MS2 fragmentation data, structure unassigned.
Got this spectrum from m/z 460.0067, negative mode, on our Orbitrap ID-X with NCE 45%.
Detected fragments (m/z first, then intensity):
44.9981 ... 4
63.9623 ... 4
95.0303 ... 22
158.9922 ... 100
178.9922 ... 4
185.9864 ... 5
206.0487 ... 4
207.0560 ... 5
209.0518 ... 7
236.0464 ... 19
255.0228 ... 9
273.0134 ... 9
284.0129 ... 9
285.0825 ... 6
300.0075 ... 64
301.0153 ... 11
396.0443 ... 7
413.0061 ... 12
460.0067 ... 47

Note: [M-H]- assumed; M = 460.0067 + 1.0073 = 461.0140 Da.
Elemental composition C19H12FN3O6S2 (-2.6 ppm, RDBE 15), picked from 192 formulas within 5 ppm.
Assigned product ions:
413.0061 C19H10FN2O4S2-, loss of HNO2
284.0129 C13H6N3O3S-, loss of C6H5FO3S
273.0134 C13H6FN2O2S-, loss of C6H5NO4S
255.0228 C13H7N2O2S-, loss of C6H4FNO4S
185.9864 C6H4NO4S-, loss of C13H7FN2O2S
178.9922 C7H3N2O2S-, loss of C12H8FNO4S
158.9922 C6H4FO2S-, loss of C13H7N3O4S
95.0303 C6H4F-, loss of C13H7N3O6S2
63.9623 O2S-, loss of C19H11FN3O4S
Annotated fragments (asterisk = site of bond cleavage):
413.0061 *c1cccc(S(=O)(=O)n2cccc2C=C(C#N)S(=O)(=O)c2ccc(F)cc2)c1
284.0129 *C(C#N)=Cc1cccn1S(=O)(=O)c1cccc([N+](*)=O)c1
273.0134 *n1cccc1C=C(C#N)S(=O)(=O)c1ccc(F)cc1
185.9864 *S(=O)(=O)c1cccc([N+](=O)[O-])c1
Identified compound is AMZ30; C19H12FN3O6S2; N#CC(=Cc1cccn1S(=O)(=O)c1cccc([N+](=O)[O-])c1)S(=O)(=O)c1ccc(F)cc1
